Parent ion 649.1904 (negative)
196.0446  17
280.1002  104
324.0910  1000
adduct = [2M-H]-
neutral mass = 325.0984
formula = C15H19NO5S
precursor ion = C30H37N2O10S2-
fragments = 324.0910 C15H18NO5S-, 280.1002 C14H18NO3S-
smiles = c12ccc(S(=O)(=O)N3CCCC(O)(C(=O)O)C3)cc1CCC2
instrument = Bruker timsTOF Pro 2
collision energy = 40 eV
ccs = 232.5
